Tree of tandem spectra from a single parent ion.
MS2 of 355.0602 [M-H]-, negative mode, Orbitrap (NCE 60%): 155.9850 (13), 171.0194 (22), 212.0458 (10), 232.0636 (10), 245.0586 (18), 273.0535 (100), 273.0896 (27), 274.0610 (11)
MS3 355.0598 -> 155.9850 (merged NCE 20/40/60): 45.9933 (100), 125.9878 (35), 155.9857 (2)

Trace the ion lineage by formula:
C17H12ClN4O3- -(C11H9N3O)-> C6H3ClNO2-
{"formula": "C17H13ClN4O3", "smiles": "Cc1cc(NC(=O)c2cc([N+](=O)[O-])ccc2Cl)n(-c2ccccc2)n1"}
